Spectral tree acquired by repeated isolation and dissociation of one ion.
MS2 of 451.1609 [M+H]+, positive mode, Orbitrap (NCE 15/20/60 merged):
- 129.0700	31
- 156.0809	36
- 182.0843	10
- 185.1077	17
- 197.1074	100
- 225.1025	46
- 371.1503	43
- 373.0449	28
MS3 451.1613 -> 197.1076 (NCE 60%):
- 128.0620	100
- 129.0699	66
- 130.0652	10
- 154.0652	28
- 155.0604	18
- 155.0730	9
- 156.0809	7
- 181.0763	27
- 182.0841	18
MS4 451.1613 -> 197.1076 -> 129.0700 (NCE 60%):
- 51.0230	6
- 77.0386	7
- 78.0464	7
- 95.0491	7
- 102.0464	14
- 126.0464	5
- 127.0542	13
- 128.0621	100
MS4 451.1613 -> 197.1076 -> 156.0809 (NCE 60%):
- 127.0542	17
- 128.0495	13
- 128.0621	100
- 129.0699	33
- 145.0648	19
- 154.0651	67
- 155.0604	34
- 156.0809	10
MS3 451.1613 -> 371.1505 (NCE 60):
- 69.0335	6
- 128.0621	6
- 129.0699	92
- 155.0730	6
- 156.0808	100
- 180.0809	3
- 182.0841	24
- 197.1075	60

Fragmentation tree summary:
C23H23N4O6+ -(C10H10N2O6)-> C13H13N2+ -(C2H3N)-> C11H10N+
C23H23N4O6+ -(CH4O4)-> C22H19N4O2+
FORMULA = C23H22N4O6
CLASS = Benzodiazines
SMILES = CC1(C)C(=O)N2c3ccccc3C(O)(CC(C(=O)O)n3cnc4ccccc4c3=O)C2N1O
